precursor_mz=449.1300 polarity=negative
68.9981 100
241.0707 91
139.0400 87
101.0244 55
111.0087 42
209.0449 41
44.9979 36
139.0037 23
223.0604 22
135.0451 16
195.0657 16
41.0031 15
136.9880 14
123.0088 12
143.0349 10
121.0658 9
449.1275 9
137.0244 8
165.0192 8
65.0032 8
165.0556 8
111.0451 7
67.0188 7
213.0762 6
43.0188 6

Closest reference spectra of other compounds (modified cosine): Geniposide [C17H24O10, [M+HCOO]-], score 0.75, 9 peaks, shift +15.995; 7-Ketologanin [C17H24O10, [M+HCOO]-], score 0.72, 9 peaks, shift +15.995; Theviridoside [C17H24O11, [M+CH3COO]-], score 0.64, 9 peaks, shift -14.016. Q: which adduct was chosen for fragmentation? [M+HCOO]-. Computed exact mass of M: 404.1319. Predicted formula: C17H24O11. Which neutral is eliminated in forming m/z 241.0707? C7H12O7. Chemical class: Prenol lipids / Terpene glycosides. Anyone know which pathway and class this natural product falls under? Terpenoids; Monoterpenoids; Iridoids monoterpenoids. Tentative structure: COC(=O)C1=COC(OC2OC(CO)C(O)C(O)C2O)C2C(C)CC(=O)C12O. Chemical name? Hastatoside. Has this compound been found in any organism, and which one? Verbena officinalis, Penstemon secundiflorus, Verbena hastata and others. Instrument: Orbitrap ID-X, MSn scans merged into one pseudo-MS2. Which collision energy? merged NCE 15/20/40/60.
